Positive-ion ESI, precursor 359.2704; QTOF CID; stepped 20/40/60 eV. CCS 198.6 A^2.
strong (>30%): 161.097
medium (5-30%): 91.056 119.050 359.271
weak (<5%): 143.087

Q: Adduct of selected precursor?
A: [M+H]+
Q: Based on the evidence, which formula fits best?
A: C22H34N2O2
Q: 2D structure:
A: CC(C)C(C)NC(=O)C1CCN(Cc2ccc3c(c2)CC(C)(C)O3)CC1
